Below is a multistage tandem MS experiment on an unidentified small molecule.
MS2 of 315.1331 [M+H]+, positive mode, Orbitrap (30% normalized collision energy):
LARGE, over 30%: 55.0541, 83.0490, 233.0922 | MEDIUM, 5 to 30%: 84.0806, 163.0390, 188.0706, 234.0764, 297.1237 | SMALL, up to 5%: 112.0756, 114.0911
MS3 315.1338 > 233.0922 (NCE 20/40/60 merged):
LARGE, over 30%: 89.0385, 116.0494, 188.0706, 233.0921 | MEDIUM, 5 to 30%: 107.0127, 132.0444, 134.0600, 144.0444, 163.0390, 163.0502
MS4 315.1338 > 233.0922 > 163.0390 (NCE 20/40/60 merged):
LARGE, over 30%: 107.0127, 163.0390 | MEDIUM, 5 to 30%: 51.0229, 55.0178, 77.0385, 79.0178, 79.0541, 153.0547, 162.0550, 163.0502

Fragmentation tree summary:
C17H19N2O4+ -(C5H6O)-> C12H13N2O3+
FORMULA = C17H18N2O4
SMILES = O=C(NCc1cc(-c2ccc3c(c2)OCCO3)on1)C1CCC1
